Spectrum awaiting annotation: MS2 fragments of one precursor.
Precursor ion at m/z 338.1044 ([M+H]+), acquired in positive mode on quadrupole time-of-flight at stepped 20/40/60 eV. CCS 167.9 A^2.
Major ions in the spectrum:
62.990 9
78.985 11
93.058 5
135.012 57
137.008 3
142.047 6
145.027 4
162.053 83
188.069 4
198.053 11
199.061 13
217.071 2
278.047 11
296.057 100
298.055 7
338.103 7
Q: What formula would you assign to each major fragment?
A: 296.057 C11H13F3NO3S+, 278.047 C11H11F3NO2S+, 162.053 C7H7F3N+, 135.012 C4H7O3S+, 78.985 CH3O2S+
Q: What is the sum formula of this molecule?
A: C14H18F3NO3S
Q: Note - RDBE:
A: 5
Q: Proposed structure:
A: CC(C)N(C(=O)C(C)S(C)(=O)=O)c1cccc(C(F)(F)F)c1
Q: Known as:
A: 2-methanesulfonyl-N-(propan-2-yl)-N-[3-(trifluoromethyl)phenyl]propanamide
